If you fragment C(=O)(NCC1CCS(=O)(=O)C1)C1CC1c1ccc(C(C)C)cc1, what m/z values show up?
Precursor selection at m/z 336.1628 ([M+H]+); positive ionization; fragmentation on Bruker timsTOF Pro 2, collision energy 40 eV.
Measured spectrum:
115.0541 37
117.0702 236
127.0546 371
145.0653 999
Ion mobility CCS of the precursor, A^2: 191.0
